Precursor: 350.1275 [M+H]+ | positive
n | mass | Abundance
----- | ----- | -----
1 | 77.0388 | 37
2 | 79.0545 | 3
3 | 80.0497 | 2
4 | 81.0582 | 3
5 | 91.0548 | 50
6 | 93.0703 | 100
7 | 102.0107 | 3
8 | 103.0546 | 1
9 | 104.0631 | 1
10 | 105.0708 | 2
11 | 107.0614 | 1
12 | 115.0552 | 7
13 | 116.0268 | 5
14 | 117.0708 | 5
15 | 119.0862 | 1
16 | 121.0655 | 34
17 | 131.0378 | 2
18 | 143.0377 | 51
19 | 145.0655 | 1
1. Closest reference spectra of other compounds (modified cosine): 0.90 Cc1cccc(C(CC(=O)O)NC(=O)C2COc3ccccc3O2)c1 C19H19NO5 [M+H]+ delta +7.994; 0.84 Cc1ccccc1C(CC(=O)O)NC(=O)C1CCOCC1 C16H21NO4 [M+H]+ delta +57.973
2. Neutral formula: C17H20ClN3O3
3. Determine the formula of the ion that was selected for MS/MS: C17H21ClN3O3+
4. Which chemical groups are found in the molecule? carboxylic acid, amide, benzene ring, pyrazole, aryl chloride
5. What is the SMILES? Cc1ccccc1C(CC(=O)O)NC(=O)Cn1nc(C)c(Cl)c1C
6. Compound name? 3-[2-(4-chloro-3,5-dimethyl-1H-pyrazol-1-yl)acetamido]-3-(2-methylphenyl)propanoic acid
7. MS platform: Bruker timsTOF Pro 2
8. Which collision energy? 60 eV
9. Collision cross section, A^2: 185.7
